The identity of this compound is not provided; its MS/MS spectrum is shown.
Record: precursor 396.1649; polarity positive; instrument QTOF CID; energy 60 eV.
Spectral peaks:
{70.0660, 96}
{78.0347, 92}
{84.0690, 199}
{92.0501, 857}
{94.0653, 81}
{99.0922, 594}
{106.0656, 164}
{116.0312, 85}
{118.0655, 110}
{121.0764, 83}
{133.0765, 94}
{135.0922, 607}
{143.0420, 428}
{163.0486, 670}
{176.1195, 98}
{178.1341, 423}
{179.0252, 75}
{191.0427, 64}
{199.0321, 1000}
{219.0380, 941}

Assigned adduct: [M+H]+. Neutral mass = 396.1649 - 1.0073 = 395.1576 Da.
Of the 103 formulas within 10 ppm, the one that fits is C18H20F3N5O2 (+1.8 ppm, RDBE 10).
Can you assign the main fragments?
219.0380 C8H6F3N2O2+, loss of C10H15N3
199.0321 C8H5F2N2O2+, loss of C10H16FN3
163.0486 C6H6F3N2+, loss of C12H15N3O2
135.0922 C8H11N2+, loss of C10H10F3N3O2
99.0922 C5H11N2+, loss of C13H10F3N3O2
Annotation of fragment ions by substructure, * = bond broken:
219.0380 *C(=O)Nc1cccn(CC(F)(F)F)c1=O
99.0922 *CN1CCN(*)CC1
Confirmed: O=C(Nc1cccn(CC(F)(F)F)c1=O)N1CCN(Cc2ccccn2)CC1 (C18H20F3N5O2).
